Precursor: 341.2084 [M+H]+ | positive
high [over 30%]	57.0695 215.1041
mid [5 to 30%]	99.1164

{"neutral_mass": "340.2012", "candidate_formulas": "C18H24N6O (-0.1 ppm), C16H33ClO5 (-1.6 ppm), C17H34ClFOS (+2.4 ppm), C16H29N4O2P (-5.0 ppm); 18 CHNOPSFCl formulas within 5 ppm", "formula": "C18H24N6O", "fragments": "215.1041 C10H11N6+, 99.1164 C7H15+, 57.0695 C4H9+", "rdbe": "10", "smiles": "CCCC(CCC)C(=O)Nc1c(C#N)cnn1-c1nc(C)cc(C)n1", "name": "N-[1-(4,6-dimethylpyrimidin-2-yl)-4-cyanopyrazol-5-yl]-2-propylpentanamide", "instrument": "Orbitrap ID-X", "collision_energy": "NCE 20"}
